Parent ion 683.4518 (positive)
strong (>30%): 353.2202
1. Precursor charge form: [2M+Na]+
2. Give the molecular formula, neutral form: C20H30N2O2
3. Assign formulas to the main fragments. 353.2202 C20H30N2NaO2+
4. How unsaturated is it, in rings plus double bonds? 7
5. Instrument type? Bruker timsTOF Pro 2
6. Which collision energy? 40 eV
7. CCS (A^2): 264.7
